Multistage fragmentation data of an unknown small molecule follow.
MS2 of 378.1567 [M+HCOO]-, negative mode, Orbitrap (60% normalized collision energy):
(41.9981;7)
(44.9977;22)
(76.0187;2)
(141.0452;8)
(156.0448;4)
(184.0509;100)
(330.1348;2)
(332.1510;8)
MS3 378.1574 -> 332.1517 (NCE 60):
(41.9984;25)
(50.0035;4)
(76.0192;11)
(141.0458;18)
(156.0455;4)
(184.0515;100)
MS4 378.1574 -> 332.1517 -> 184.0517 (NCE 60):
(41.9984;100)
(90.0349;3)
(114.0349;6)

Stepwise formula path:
C20H20N5O3- -(CH2O2)-> C19H18N5O- -(C9H12N2)-> C10H6N3O-
1. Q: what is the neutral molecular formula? C19H19N5O
2. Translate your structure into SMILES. O=C(Nc1cccc(-c2ccn[nH]2)c1)c1ccc(N2CCCC2)nc1
